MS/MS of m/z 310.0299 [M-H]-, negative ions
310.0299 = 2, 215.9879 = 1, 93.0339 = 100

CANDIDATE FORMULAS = C7H17Cl2FN3O3P (+1.0 ppm), C13H3F2N7O (+1.5 ppm), C7H13F3NO7P (-3.2 ppm), C14H14ClNO3S (-3.6 ppm); 36 CHNOPSFCl formulas within 5 ppm
FORMULA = C14H14ClNO3S
SMILES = O=S(=O)(CCOc1ccccc1)Nc1cccc(Cl)c1
INSTRUMENT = Orbitrap ID-X
COLLISION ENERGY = NCE 30%
